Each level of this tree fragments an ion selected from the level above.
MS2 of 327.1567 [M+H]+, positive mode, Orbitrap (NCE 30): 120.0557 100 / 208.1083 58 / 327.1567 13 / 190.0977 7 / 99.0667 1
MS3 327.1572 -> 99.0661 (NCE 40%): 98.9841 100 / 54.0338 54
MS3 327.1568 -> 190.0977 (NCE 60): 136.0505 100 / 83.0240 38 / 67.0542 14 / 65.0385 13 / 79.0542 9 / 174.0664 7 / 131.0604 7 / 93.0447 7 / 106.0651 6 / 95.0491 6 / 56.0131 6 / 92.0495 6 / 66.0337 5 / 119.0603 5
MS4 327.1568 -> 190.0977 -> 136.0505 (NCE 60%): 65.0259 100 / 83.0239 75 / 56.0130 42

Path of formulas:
C16H19N6O2+ -(C6H7N3O)-> C10H12N3O+ -(C4H6)-> C6H6N3O+
formula	C16H18N6O2
smiles	Cn1nc(C2CCCOC2)cc1NC(=O)c1nccn2ccnc12
